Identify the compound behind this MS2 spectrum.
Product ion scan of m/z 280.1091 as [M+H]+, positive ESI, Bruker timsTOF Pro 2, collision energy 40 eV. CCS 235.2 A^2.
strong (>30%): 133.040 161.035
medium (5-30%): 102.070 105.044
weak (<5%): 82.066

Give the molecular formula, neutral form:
C13H14FN3O3
Putative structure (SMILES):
O=C(c1ccc2[nH]c(=O)[nH]c2c1)N1CC(F)CC1CO
